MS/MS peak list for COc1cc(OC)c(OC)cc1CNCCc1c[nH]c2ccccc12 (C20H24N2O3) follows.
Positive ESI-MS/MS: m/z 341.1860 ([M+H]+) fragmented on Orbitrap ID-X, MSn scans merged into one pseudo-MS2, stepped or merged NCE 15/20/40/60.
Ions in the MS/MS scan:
≤ 5 % at m/z 80.0620, 91.0542 [C7H7+], 324.1595 [C20H22NO3+].
5–30 % at m/z 65.0385, 78.0463, 79.0541, 93.0334, 107.0491 [C7H7O+], 108.0569 [C7H8O+], 121.0283 [C7H5O2+], 136.0519 [C8H8O2+].
> 30 % at m/z 151.0753 [C9H11O2+], 181.0858 [C10H13O3+].
